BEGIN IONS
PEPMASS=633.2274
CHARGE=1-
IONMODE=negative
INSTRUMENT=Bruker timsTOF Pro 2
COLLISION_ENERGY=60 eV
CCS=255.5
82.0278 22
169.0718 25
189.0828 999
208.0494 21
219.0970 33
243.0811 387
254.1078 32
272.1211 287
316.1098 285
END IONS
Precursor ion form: [2M-H]-. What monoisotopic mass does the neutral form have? 317.1176. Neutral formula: C16H16FN3O3. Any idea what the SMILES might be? Cc1cc(C)n(-c2ccc(C(=O)NC3(C(=O)O)CC3)cc2F)n1.
